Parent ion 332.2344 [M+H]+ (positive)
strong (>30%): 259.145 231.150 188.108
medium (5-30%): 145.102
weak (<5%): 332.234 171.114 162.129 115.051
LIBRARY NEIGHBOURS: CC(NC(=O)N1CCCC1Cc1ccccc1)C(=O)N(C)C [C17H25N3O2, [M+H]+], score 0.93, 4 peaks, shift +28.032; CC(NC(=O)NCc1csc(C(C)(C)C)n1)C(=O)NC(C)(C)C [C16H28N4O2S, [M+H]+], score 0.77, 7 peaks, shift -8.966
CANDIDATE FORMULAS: C17H34NO3P (-1.5 ppm), C19H29N3O2 (+3.5 ppm), C16H33N3O2S (-6.7 ppm), C14H27F2N7 (-7.5 ppm), C12H26FN9O (+8.1 ppm); 13 CHNOPSFCl formulas within 10 ppm
FORMULA: C19H29N3O2
GROUPS: amide; urea; benzene ring; pyrrolidine
SMILES: CCC(C)NC(=O)C(C)NC(=O)N1CC(c2ccccc2)CC1C
INSTRUMENT: Bruker timsTOF Pro 2
COLLISION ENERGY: 20 eV
